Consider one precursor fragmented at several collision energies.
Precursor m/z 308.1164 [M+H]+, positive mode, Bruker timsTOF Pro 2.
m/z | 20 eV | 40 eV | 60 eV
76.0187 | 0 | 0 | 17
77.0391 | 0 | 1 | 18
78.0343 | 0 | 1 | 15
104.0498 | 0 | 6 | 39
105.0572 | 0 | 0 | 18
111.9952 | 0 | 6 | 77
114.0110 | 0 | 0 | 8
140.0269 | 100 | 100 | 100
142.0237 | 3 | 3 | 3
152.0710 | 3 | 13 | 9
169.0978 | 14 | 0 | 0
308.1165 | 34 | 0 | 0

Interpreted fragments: 169.0978 C8H13N2O2+; 152.0710 C8H10NO2+; 140.0269 C7H7ClN+; 111.9952 C5H3ClN+; 105.0572 C7H7N+; 104.0498 C7H6N+; 78.0343 C5H4N+; 76.0187 C5H2N+. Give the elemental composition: C15H18ClN3O2. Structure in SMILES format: CC(NC(=O)c1cc(C(C)(C)C)on1)c1ccc(Cl)cn1.
